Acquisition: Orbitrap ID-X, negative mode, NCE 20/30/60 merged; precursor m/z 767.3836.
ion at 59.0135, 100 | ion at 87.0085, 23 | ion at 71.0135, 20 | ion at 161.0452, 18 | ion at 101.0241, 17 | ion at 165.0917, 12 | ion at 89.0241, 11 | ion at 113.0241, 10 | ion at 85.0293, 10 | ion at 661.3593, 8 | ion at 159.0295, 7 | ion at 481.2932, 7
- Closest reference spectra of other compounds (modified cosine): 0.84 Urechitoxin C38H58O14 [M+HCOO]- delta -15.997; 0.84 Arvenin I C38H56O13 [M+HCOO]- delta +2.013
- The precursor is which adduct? [M+HCOO]-
- Molecular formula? C38H58O13
- Assign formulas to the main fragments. 87.0085 C3H3O3-, 71.0135 C3H3O2-, 59.0135 C2H3O2-
- How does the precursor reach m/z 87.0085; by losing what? C36H56O12
- Number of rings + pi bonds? 10
- Which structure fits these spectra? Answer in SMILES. CC(=O)OC(C)(C)CCC(=O)C(C)(O)C1C(O)CC2(C)C3CC=C4C(CC(OC5OC(CO)C(O)C(O)C5O)C(=O)C4(C)C)C3(C)C(=O)CC12C
- Name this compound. Arvenin II
- Most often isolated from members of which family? Cucurbitaceae
